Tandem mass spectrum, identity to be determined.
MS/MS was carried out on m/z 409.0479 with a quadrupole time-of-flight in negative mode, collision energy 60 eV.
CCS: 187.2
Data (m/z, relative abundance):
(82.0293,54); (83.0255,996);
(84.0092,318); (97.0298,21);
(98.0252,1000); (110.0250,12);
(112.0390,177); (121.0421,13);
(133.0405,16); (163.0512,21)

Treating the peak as [M-H]- leaves a neutral of 409.0479 + 1.0073 = 410.0552 Da.
Accurate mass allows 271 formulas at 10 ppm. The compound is C17H16Cl2N4O4 (+0.8 ppm, 11 rings plus double bonds).
Annotated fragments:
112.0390 C5H6NO2-, loss of C12H9Cl2N3O2
98.0252 C4H4NO2-, loss of C13H11Cl2N3O2
84.0092 C3H2NO2-, loss of C14H13Cl2N3O2
83.0255 C3H3N2O-, loss of C14H12Cl2N2O3
82.0293 C4H4NO-, loss of C13H11Cl2N3O3
Each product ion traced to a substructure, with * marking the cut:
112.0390 *CN1C(=O)CCC1=O
98.0252 *N1C(=O)CCC1=O
The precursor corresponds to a C17H16Cl2N4O4 species with structure O=C(NC1C2CC1N(C(=O)CN1C(=O)CCC1=O)C2)c1ncc(Cl)cc1Cl.
